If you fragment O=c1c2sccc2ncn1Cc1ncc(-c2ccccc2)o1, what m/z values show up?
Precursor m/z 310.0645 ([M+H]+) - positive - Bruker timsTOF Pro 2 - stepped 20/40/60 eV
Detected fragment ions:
M/Z        I(rel)     label
77.0389    15         C6H5+
103.0546   100
105.0338   13
158.0607   79         C10H8NO+
310.0646   4          C16H12N3O2S+
CCS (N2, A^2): 172.3
